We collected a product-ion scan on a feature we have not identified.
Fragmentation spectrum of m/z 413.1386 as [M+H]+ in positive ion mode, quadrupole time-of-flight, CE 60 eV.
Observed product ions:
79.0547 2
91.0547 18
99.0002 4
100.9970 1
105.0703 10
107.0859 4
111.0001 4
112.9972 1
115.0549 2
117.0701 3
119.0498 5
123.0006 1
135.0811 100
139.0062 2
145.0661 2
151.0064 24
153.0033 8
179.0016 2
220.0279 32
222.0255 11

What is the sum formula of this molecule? C21H21ClN4O3
Output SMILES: COC(=O)CC(NC(=O)c1nc(C)n(-c2ccc(Cl)cc2)n1)c1ccc(C)cc1
